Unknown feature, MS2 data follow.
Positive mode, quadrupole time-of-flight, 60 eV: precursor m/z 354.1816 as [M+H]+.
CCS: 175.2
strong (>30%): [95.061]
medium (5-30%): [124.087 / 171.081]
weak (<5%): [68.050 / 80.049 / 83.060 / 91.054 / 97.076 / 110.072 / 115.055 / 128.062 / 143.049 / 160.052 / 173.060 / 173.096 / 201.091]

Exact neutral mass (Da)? 353.1739
Formula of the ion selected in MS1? C20H24N3O3+
Main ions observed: 171.081 C12H11O+; 128.062 C10H8+; 124.087 C6H10N3+; 110.072 C5H8N3+; 95.061 C5H7N2+
Identify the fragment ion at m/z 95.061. C5H7N2+
Which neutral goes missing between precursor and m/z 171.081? C8H13N3O2
Proposed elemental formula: C20H23N3O3
double_bond_equivalents: 11
Q: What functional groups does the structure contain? amide, benzene ring, furan, pyrazole
2D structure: CN(Cc1cnn(C)c1)C(=O)COc1ccc2oc3c(c2c1)CCCC3
